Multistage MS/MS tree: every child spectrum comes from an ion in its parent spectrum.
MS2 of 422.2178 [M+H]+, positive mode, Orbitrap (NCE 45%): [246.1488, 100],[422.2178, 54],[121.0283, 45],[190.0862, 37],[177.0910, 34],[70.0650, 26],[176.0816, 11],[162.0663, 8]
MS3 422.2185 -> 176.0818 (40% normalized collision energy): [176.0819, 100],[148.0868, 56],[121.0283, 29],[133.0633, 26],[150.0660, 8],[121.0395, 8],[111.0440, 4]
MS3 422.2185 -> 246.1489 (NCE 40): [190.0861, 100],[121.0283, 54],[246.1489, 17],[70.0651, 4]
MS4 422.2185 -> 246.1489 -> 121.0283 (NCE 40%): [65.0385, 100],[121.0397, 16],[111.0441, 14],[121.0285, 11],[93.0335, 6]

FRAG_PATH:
C23H28N5O3+ -(C8H8N4O)-> C15H20NO2+ -(C8H15N)-> C7H5O2+
FORMULA: C23H27N5O3
SMILES: c1cc2nc(N3CCN(C(=O)c4ccc(OCCCC)cc4)CC3)c(=O)n(C)c2cn1
NAME: 2-[4-(4-BUTOXYBENZOYL)PIPERAZIN-1-YL]-4-METHYL-3H,4H-PYRIDO[3,4-B]PYRAZIN-3-ONE
